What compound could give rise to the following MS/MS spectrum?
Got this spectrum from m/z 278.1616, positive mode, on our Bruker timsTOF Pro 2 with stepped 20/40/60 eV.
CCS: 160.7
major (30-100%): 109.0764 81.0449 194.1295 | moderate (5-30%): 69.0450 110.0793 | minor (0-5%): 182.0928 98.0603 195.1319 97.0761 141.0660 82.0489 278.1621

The [M+H]+ assignment implies a neutral mass of 278.1616 - 1.0073 = 277.1543 Da.
Formula: C13H19N5O2, +1.6 ppm, RDBE 7 (one of 8 candidates at 10 ppm).
Reading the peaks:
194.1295 C10H16N3O+, loss of C3H4N2O
182.0928 C8H12N3O2+, loss of C5H8N2
109.0764 C6H9N2+, loss of C7H11N3O2
81.0449 C4H5N2+, loss of C9H15N3O2
69.0450 C3H5N2+, loss of C10H15N3O2
Formula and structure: C13H19N5O2; CCn1nccc1CN1CCOCC1c1nc(C)no1
